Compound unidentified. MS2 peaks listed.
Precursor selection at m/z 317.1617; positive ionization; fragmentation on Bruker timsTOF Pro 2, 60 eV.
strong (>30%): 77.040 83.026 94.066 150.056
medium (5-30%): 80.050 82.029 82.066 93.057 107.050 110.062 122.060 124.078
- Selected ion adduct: [M+H]+
- State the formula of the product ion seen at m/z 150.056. C8H8NO2+
- Best-fit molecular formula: C16H20N4O3
- DBE: 9
- Which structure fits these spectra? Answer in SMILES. Cc1noc(C2CCCN(C(=O)c3noc4c3CCCC4)C2)n1
